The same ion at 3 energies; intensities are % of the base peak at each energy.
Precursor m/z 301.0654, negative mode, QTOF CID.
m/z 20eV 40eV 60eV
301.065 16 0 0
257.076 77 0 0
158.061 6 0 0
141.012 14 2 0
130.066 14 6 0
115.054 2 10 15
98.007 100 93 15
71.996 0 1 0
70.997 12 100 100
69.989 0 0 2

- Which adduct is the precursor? [M-H]-
- Formula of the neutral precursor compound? C15H14N2O3S
- Tentative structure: Cc1ncsc1C(=O)NC1CC(C(=O)O)c2ccccc21
